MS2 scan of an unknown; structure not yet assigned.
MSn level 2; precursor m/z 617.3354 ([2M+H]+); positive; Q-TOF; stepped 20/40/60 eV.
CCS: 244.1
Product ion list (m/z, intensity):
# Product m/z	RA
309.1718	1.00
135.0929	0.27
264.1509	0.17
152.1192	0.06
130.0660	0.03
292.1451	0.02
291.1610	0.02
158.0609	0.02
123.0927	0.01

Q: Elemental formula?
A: C18H20N4O
Q: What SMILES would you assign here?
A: O=C(Cc1c[nH]c2ccccc12)NCc1[nH]nc2c1CCCC2
Q: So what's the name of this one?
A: 2-(1H-indol-3-yl)-N-[(4,5,6,7-tetrahydro-2H-indazol-3-yl)methyl]acetamide
